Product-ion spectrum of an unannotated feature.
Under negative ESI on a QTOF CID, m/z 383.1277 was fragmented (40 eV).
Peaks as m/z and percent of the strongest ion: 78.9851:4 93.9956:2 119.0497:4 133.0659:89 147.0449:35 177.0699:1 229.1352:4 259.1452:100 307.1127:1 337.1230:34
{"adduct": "[M+HCOO]-", "formula": "C16H22N2O4S", "smiles": "CS(=O)(=O)N1CCC(NC(=O)C2COc3ccccc3C2)CC1"}
